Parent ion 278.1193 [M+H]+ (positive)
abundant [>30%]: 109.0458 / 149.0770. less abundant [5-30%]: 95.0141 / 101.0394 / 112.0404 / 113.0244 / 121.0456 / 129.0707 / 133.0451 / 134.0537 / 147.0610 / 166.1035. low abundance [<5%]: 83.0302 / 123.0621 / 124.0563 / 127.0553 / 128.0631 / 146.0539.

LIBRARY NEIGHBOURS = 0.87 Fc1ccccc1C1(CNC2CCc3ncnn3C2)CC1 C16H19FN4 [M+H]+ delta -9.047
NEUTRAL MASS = 277.1114
CANDIDATE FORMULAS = C15H16FNO3 (+2.2 ppm), C11H15N7S (+3.8 ppm), C13H13F2N5 (-6.8 ppm); 22 CHNOPSFCl formulas within 10 ppm
FORMULA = C15H16FNO3
FRAGMENTS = 166.1035 C10H13FN+, 149.0770 C10H10F+, 147.0610 C10H8F+, 134.0537 C9H7F+, 133.0451 C9H6F+, 121.0456 C8H6F+, 113.0244 C5H5O3+, 109.0458 C7H6F+
NAME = 1-({[1-(2-fluorophenyl)cyclopropyl]methyl}carbamoyl)cyclopropane-1-carboxylic acid
SMILES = O=C(O)C1(C(=O)NCC2(c3ccccc3F)CC2)CC1
INSTRUMENT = Bruker timsTOF Pro 2
COLLISION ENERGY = 40 eV
CCS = 160.5
